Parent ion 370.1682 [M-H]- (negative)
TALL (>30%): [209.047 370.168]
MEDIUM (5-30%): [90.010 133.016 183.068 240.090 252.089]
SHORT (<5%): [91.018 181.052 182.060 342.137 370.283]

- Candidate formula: C22H21N5O
- 2D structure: N#Cc1cnn(-c2ccccc2)c1NC(=O)CN1CCC1Cc1ccccc1
- Instrument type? Bruker timsTOF Pro 2
- Energy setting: 20/40/60 eV combined
- CCS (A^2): 192.3
